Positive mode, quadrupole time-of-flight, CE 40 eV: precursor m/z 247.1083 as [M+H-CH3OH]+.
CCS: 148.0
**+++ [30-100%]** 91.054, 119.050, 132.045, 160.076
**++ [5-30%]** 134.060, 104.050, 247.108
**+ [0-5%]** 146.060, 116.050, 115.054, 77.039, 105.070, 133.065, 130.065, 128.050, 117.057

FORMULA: C14H18N2O4
GROUPS: amide, methoxy, benzene ring, morpholine
SMILES: COCc1ccccc1C(=O)N1CCOC(C(N)=O)C1
